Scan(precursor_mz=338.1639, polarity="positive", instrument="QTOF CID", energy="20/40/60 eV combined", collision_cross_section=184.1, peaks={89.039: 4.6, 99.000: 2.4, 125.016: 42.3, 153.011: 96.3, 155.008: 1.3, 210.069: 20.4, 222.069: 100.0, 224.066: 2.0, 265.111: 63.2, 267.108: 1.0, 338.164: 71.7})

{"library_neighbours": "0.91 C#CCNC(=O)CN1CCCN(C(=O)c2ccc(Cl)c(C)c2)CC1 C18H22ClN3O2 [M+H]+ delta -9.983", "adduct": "[M+H]+", "neutral_mass": "337.1557", "formula": "C17H24ClN3O2", "precursor_ion": "C17H25ClN3O2+", "fragments": "265.111 C14H18ClN2O+; 222.069 C12H13ClNO+; 210.069 C11H13ClNO+; 153.011 C8H6ClO+; 125.016 C7H6Cl+", "diagnostic_ions": "125.016 = chlorobenzyl", "smiles": "Cc1ccc(C(=O)N2CCCN(CC(=O)N(C)C)CC2)cc1Cl", "name": "2-[4-(3-chloro-4-methylbenzoyl)-1,4-diazepan-1-yl]-N,N-dimethylacetamide"}
